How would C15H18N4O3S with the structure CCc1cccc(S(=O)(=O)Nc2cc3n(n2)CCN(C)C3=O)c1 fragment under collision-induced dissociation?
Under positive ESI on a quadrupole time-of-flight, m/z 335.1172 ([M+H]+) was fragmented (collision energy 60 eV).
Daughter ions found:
moz <- c(95.0479, 165.0779, 169.0641, 170.0722, 159.0919, 184.0849, 253.1090, 254.1165, 123.0434, 142.0514, 122.0356, 225.1123, 103.0534, 83.0503, 79.0553, 224.0663)
intensity <- c(100, 42, 27, 23, 20, 16, 14, 14, 13, 12, 11, 11, 11, 11, 11, 10)
assignment <- c(NA, "C7H9N4O+", NA, NA, NA, NA, NA, NA, NA, NA, "C5H4N3O+", NA, "C8H7+", NA, "C6H7+", NA)
